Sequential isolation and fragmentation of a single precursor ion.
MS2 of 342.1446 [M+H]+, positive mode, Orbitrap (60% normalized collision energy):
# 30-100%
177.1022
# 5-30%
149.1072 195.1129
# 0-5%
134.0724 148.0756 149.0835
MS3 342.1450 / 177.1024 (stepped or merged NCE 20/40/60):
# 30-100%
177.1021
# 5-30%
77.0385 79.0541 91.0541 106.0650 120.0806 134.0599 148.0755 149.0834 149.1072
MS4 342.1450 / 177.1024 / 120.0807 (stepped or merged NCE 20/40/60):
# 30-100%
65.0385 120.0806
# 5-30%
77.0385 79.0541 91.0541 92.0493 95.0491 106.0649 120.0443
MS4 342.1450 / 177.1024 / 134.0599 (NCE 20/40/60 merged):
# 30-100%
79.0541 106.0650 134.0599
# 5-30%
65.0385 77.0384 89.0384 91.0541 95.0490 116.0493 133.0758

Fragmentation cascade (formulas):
C18H20N3O4+, minus C8H7NO3 gives C10H13N2O+, minus C2H3NO gives C8H10N+
C18H20N3O4+, minus C8H7NO3 gives C10H13N2O+, minus C2H5N gives C8H8NO+
{"formula": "C18H19N3O4", "smiles": "CC1CCc2nn(CC(=O)Nc3ccc4c(c3)OCO4)c(=O)cc2C1"}
